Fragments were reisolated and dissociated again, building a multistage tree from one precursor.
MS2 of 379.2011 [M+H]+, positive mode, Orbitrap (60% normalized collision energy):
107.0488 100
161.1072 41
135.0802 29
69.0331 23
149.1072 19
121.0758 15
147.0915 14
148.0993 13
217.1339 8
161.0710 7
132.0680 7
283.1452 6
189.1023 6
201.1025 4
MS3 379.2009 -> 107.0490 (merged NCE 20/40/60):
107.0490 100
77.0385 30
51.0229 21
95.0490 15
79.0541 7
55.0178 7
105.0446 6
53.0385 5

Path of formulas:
C23H27N2O3+ -(C16H20N2O2)-> C7H7O+
What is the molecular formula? C23H26N2O3. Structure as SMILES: CCOc1ccc(CC(=O)Nc2ccc3c(c2)CCCN3C(=O)C2CC2)cc1.
